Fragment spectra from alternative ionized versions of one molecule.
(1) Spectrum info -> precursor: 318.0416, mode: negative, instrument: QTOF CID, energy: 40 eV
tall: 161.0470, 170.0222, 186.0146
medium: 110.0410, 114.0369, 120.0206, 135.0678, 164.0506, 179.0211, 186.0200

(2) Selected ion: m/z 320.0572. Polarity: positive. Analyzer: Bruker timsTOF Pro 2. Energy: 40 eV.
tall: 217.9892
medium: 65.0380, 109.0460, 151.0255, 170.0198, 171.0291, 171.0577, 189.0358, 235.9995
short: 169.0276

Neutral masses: 319.0489 from 318.0416 as [M-H]-, 319.0499 from 320.0572 as [M+H]+.
Formula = C13H12F3NO3S
Fragments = from the [M+H]+ precursor, 235.9995 C8H5F3NO2S+; 217.9892 C8H3F3NOS+; 170.0198 C8H3F3N+; 65.0380 C5H5+
Smiles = N#Cc1ccc(S(=O)(=O)CC2CCCO2)cc1C(F)(F)F
Name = 4-[(oxolan-2-yl)methanesulfonyl]-2-(trifluoromethyl)benzonitrile
